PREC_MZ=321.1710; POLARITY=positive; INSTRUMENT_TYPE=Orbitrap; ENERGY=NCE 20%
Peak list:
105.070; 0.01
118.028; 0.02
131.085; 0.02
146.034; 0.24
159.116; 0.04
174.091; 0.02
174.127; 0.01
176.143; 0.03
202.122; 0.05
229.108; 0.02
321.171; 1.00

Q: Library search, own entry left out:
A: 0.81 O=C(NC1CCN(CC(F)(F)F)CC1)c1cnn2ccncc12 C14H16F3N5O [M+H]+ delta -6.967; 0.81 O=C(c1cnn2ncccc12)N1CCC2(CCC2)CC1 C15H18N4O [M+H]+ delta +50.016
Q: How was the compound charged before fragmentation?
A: [M+H]+
Q: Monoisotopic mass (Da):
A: 320.1637
Q: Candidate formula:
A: C19H20N4O
Q: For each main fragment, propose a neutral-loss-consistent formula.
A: 202.122 C13H16NO+; 159.116 C12H15+; 146.034 C7H4N3O+
Q: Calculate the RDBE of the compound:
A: 12
Q: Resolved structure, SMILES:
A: Cc1ccccc1C1CCN(C(=O)c2ccc3n[nH]nc3c2)CC1
